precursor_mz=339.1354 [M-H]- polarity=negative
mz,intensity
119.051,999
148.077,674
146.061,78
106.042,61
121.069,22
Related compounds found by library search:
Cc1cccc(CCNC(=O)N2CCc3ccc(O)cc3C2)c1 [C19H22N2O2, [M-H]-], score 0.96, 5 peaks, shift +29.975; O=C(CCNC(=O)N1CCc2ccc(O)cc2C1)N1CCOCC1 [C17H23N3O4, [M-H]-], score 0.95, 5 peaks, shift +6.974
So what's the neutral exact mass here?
340.1423
Formula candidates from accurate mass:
C19H20N2O4 (+1.1 ppm), C10H19F3N8S (+6.3 ppm), C8H21F4N6O2P (+7.9 ppm), C16H30Cl2OS (+9.5 ppm); 62 CHNOPSFCl formulas within 10 ppm
Identify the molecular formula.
C19H20N2O4
Compound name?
N-[(2,3-dihydro-1,4-benzodioxin-6-yl)methyl]-7-hydroxy-1,2,3,4-tetrahydroisoquinoline-2-carboxamide
Assigned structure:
O=C(NCc1ccc2c(c1)OCCO2)N1CCc2ccc(O)cc2C1
Instrument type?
Bruker timsTOF Pro 2
Which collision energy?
60 eV
CCS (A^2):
173.6
